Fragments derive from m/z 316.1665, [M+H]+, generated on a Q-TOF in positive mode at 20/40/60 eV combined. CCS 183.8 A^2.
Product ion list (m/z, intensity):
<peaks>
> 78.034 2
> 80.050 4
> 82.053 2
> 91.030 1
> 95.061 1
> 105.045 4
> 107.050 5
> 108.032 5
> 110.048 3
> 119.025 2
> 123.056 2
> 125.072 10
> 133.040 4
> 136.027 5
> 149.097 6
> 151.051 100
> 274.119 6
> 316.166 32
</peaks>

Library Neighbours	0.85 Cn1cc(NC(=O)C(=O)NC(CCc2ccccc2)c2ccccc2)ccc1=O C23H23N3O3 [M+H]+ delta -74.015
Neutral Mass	315.1583
Formula	C17H21N3O3
Groups	urea; benzene ring; pyridine
Smiles	CC(C)Oc1cccc(CNC(=O)Nc2ccc(=O)n(C)c2)c1
Name	1-(1-methyl-6-oxo-1,6-dihydropyridin-3-yl)-3-{[3-(propan-2-yloxy)phenyl]methyl}urea
